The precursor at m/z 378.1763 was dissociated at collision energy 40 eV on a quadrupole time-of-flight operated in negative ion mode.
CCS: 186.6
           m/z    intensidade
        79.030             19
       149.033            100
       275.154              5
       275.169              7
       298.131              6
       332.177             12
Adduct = [M+HCOO]-
Candidate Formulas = C14H22F3N5O (+1.4 ppm), C16H28FNO3S (+2.1 ppm), C12H27F3N3O2P (-3.6 ppm), C19H27NO2S (+5.5 ppm), C11H23N7O5 (+6.1 ppm); 24 CHNOPSFCl formulas within 10 ppm
Formula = C14H22F3N5O
Precursor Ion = C15H23F3N5O3-
Fragments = 149.033 C5H4F3N2-; 79.030 C4H3N2-
Smiles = c1(C(F)(F)F)cc(CN2CCCCC2CNC(=O)NC)n(C)n1
